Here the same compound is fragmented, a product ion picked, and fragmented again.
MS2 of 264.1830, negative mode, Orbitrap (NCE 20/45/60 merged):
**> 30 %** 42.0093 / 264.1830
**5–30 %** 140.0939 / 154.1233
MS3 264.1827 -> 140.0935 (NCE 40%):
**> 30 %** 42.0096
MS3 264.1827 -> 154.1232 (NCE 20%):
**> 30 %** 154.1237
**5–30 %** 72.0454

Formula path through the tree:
C13H22N5O- -(C8H12O)-> C5H10N5-
C13H22N5O- -(C4H6N4)-> C9H16NO-
Anyone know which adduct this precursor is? [M-H]-. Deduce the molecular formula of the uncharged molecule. C13H23N5O. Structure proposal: CC(CN(C)C(=O)C1CCCC1(C)C)c1nn[nH]n1.
